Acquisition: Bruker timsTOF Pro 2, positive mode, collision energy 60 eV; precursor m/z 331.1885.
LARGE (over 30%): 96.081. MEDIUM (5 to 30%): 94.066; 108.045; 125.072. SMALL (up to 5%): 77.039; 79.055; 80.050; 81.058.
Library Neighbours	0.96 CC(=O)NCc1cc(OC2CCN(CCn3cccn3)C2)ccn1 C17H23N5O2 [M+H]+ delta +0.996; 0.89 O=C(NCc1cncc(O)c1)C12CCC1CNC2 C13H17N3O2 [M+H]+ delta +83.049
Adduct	[M+H]+
Candidate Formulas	C16H22N6O2 (+2.4 ppm), C13H26ClF3N4 (+4.3 ppm), C11H23ClN10 (+5.0 ppm), C18H28F2OS (-5.1 ppm), C12H28ClFN4O3 (-6.6 ppm); 38 CHNOPSFCl formulas within 10 ppm
Formula	C16H22N6O2
Smiles	N1(CCn2cncn2)CCC(Oc2ccnc(CNC(C)=O)c2)C1
Name	N-{[4-({1-[2-(1H-1,2,4-triazol-1-yl)ethyl]pyrrolidin-3-yl}oxy)pyridin-2-yl]methyl}acetamide
